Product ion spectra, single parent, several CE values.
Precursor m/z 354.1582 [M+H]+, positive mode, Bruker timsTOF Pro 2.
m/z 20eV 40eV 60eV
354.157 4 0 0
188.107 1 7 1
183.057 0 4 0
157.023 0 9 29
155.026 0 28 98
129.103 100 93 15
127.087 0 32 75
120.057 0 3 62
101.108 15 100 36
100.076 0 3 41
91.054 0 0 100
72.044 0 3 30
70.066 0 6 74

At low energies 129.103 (C6H13N2O+) dominates the spectrum; 91.054 (C7H7+) does so at high energies.
1. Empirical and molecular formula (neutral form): C17H24ClN3O3
2. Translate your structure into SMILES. CCOc1ccc(Cl)cc1CCNC(=O)N1CCCN(C)C(=O)C1
